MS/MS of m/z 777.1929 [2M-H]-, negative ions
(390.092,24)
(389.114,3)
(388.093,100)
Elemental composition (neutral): C18H19ClF3NO3
Assigned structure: O=C(O)CC1CCN(C(=O)C2(c3cc(C(F)(F)F)ccc3Cl)CC2)CC1
Exam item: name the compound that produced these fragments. 2-(1-{1-[2-chloro-5-(trifluoromethyl)phenyl]cyclopropanecarbonyl}piperidin-4-yl)acetic acid
Which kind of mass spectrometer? Bruker timsTOF Pro 2
Energy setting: 40 eV
CCS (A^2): 252.8
